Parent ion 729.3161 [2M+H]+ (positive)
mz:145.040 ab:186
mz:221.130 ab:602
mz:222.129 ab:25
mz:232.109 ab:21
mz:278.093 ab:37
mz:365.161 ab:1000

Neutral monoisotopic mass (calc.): 364.1535
Which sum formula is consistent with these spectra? C20H20N4O3
Molecular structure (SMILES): O=C(Nc1ccc(CC(=O)N2CCOCC2)cc1)c1n[nH]c2ccccc12
Title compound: N-{4-[2-(morpholin-4-yl)-2-oxoethyl]phenyl}-1H-indazole-3-carboxamide
Instrument: Bruker timsTOF Pro 2
CE: stepped 20/40/60 eV
Collision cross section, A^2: 269.6
